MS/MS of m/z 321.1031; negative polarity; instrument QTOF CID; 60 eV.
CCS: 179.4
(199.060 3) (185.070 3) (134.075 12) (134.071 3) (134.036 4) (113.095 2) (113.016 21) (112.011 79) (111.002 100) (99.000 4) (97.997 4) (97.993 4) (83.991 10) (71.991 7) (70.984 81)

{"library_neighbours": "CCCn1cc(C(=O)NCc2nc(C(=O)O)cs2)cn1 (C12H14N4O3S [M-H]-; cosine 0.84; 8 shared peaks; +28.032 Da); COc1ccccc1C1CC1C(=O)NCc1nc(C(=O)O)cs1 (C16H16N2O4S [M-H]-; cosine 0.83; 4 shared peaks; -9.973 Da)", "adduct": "[M-H]-", "formula": "C14H18N4O3S", "smiles": "CCn1cc(C(=O)NCc2nc(C(=O)O)cs2)c(C(C)C)n1"}
